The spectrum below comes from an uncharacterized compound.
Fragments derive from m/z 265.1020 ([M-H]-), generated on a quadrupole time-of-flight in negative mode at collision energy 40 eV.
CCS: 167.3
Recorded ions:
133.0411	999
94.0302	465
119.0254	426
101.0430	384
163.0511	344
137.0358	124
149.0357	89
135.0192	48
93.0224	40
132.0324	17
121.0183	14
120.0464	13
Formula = C13H18N2O2S
Smiles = O=C(NCCSC1CCCC1)c1ccc(O)nc1
